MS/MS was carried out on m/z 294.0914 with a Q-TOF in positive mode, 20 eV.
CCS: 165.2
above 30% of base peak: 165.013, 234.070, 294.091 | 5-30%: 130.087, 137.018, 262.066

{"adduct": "[M+H]+", "formula": "C13H15N3O3S", "groups": "ester, amide, methoxy, pyrrolidine, imidazole, thiazole", "smiles": "COC(=O)C1CCCN1C(=O)Cc1cn2ccsc2n1"}
